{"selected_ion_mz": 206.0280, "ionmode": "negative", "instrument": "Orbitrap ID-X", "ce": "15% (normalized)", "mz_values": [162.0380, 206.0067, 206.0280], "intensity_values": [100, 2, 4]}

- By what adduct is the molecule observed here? [M-H]-
- Molecular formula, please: C10H9NO2S
- Major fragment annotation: 162.0380 C9H8NS-
- What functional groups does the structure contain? carboxylic acid, pyridine, thiophene
- Give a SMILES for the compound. c1c(C(=O)O)sc2nc(C)cc(C)c12
- Chemical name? 4,6-dimethylthieno[2,3-b]pyridine-2-carboxylic acid
